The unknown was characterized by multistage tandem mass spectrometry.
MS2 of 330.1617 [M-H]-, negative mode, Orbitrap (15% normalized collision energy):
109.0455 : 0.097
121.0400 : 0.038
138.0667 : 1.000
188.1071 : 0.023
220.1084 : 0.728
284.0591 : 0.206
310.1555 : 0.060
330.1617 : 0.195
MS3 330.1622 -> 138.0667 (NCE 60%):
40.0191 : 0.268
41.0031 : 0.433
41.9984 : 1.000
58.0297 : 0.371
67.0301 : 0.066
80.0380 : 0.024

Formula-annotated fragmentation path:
C18H21FN3O2- -(C12H13FO)-> C6H8N3O-
Q: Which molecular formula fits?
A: C18H22FN3O2
Q: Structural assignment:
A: O=C(CCc1cnc[nH]1)N1CCC(O)(Cc2ccccc2F)CC1
